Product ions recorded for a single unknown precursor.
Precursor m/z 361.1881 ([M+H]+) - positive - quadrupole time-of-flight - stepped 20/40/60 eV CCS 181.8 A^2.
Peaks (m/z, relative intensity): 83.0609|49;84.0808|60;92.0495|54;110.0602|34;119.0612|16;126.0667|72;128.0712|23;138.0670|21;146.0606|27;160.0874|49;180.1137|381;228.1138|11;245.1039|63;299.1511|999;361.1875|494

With [M+H]+ as the ion type, we get M = 361.1881 - 1.0073 = 360.1808.
10 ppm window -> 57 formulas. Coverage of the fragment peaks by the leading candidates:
C11H24N10O2S +1.1 ppm, 100%
C18H24N4O4 +3.0 ppm, 100%
C16H21FN8O -3.9 ppm, 100%
Candidate C18H24N4O4 preferred (+3.0 ppm, RDBE 9); candidates such as C11H24N10O2S achieve the same coverage only with more heteroatom kinds.
Observed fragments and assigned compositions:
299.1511 C16H19N4O2+, loss of C2H6O2
245.1039 C12H13N4O2+, loss of C6H12O2
180.1137 C9H14N3O+, loss of C9H11NO3
160.0874 C9H10N3+, loss of C9H15NO4
126.0667 C5H8N3O+, loss of C13H17NO3
92.0495 C6H6N+, loss of C12H19N3O4
84.0808 C5H10N+, loss of C13H15N3O4; tetrahydropyridinium (piperidine type)
Fragment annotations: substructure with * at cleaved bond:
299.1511 *C1CCN(C(=O)C2=NN(c3ccccc3)C(=O)C(C)N2)CC1
92.0495 *N(*)c1ccccc1
84.0808 *C1CCN(*)CC1
Structure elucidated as CC1NC(C(=O)N2CCC(OCCO)CC2)=NN(c2ccccc2)C1=O; its formula is C18H24N4O4.
